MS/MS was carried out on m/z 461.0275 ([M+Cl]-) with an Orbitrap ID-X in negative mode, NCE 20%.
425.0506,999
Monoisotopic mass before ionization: 426.0579
State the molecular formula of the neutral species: C21H19BrN2O3
Formula, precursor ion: C21H19BrClN2O3-
For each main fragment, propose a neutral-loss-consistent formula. 425.0506 C21H18BrN2O3-
Can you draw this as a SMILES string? O=C(c1c[nH]c2ccc(Br)cc12)C1CCCN1C(=O)OCc1ccccc1
